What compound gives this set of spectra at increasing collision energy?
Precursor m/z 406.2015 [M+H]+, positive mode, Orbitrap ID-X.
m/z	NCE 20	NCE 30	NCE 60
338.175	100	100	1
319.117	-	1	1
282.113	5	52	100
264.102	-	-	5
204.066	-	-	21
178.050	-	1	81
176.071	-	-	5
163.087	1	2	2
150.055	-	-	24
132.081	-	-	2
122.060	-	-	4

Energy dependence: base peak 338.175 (C21H24NO3+) at low CE -> 282.113 (C17H16NO3+) at high CE.
{"formula": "C25H27NO4", "smiles": "CCCCOC(=O)C1=C(C)NC2=C(C(=O)CC(c3ccccc3)C2)C1c1ccco1"}
